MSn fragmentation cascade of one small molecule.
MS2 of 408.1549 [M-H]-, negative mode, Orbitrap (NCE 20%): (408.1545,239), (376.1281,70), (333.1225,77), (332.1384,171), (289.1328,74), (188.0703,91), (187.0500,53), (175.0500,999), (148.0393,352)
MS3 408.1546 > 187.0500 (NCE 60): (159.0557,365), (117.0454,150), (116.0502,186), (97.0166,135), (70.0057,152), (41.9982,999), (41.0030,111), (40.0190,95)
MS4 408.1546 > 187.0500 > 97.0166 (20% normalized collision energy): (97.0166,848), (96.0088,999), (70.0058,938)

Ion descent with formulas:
C22H22N3O5- -(C12H15NO3)-> C10H7N2O2- -(C6H4N)-> C4H3NO2-
{"formula": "C22H23N3O5", "class": "Organic acids and derivatives > Carboxylic acids and derivatives > Amino acids, peptides, and analogues", "smiles": "COC(=O)C(Cc1ccccc1)NC(=O)CCC1NC(=O)c2ccccc2NC1=O"}
